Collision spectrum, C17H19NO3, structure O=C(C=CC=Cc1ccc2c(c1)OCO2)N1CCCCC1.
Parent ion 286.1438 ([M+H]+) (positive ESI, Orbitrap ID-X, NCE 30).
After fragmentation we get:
201.054, 1.00 C12H9O3+; 286.144, 0.25 C17H20NO3+; 135.044, 0.20 C8H7O2+; 112.076, 0.07 C6H10NO+; 171.044, 0.04 C11H7O2+;
69.070, 0.04 C5H9+; 173.060, 0.04 C11H9O2+; 84.081, 0.03 C5H10N+; 143.049, 0.03 C10H7O+; 86.096, 0.03 C5H12N+
